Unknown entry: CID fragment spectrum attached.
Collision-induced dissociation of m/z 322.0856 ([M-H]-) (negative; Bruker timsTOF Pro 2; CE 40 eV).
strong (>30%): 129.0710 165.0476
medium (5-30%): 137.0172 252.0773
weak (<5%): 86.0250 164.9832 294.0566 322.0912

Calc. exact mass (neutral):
323.0924
What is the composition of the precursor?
C16H17ClNO4-
Which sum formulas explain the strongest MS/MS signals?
165.0476 C10H10Cl-, 137.0172 C8H6Cl-, 129.0710 C10H9-
Write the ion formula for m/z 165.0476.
C10H10Cl-
The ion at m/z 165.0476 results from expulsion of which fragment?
C6H7NO4
Give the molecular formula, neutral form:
C16H18ClNO4
RDBE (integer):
8
Functional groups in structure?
carboxylic acid, amide, benzene ring, morpholine, aryl chloride
Propose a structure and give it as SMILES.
O=C(O)C1CN(C(=O)C2(c3ccc(Cl)cc3)CCC2)CCO1
